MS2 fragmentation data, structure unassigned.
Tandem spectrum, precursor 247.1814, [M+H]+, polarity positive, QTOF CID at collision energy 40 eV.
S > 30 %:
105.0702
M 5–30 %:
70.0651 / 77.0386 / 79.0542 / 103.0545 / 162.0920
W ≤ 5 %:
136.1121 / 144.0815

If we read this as [M+H]+, the neutral should be 247.1814 - 1.0073 = 246.1741 Da.
The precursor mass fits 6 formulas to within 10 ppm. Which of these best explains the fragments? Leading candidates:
C12H23FN2O2 -0.9 ppm, 4%
C15H22N2O +3.7 ppm, 100%
C8H19FN8 +10.0 ppm, 14%
Fragment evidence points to C15H22N2O; deviation +3.7 ppm, 6 rings plus double bonds.
Candidate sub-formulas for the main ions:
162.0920 C10H12NO+, loss of C5H11N
105.0702 C8H9+, loss of C7H14N2O
103.0545 C8H7+, loss of C7H16N2O
79.0542 C6H7+, loss of C9H16N2O
77.0386 C6H5+, loss of C9H18N2O; phenyl
The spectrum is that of 2-(1-aminocyclobutyl)-N-methyl-N-(2-phenylethyl)acetamide, C15H22N2O, SMILES CN(CCc1ccccc1)C(=O)CC1(N)CCC1.
